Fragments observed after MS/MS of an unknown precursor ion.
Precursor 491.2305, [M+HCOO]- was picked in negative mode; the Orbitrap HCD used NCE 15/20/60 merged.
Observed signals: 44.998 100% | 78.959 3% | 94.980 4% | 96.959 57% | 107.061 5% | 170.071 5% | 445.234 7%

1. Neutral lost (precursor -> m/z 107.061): C21H24N2O5
2. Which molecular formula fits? C26H30N4O3
3. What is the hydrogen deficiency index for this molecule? 14
4. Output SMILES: c1(-c2ccc(N3CCC(C(=O)NCCc4ccc(OC)c(OC)c4)CC3)nn2)ccccc1
